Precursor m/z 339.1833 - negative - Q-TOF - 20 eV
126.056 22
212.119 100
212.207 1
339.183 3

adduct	[M-H]-
candidate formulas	C19H24N4O2 (+1.9 ppm), C15H30ClFN2O3 (-6.8 ppm), C16H34ClO3P (-8.3 ppm), C13H29ClN4O4 (+8.4 ppm); 38 CHNOPSFCl formulas within 10 ppm
formula	C19H24N4O2
precursor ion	C19H23N4O2-
fragments	212.119 C13H14N3-; 126.056 C6H8NO2-
smiles	Cc1c(C2CC2)nn(-c2ccccc2)c1NC(=O)NCC1(O)CCC1
